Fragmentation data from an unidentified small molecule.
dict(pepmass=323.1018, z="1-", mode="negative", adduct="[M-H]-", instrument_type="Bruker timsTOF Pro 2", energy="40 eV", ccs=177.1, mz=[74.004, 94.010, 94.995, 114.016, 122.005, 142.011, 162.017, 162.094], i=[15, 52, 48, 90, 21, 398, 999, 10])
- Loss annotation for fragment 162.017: C10H11NO
- Neutral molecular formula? C16H15F3N2O2
- Does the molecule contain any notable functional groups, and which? amide; benzene ring; pyridine; trifluoromethyl
- Connectivity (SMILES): CCc1ccccc1CNC(=O)c1ccc(C(F)(F)F)c(=O)[nH]1
- Name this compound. N-[(2-ethylphenyl)methyl]-6-oxo-5-(trifluoromethyl)-1,6-dihydropyridine-2-carboxamide
